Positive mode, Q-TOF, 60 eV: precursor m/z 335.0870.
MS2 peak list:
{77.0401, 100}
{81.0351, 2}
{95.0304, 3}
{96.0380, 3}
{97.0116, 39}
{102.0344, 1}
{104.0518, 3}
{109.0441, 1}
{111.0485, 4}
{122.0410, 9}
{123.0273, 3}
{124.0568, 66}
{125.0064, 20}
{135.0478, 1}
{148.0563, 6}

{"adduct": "[M+H]+", "neutral_mass": "334.0787", "fragments": "148.0563 C9H7FN+; 124.0568 C7H7FN+; 122.0410 C7H5FN+; 95.0304 C6H4F+", "formula": "C16H15FN2O3S", "rdbe": "10", "groups": "lactam, sulfonamide, benzene ring, aryl fluoride", "smiles": "O=C1C(NS(=O)(=O)c2ccccc2)CCN1c1ccccc1F"}
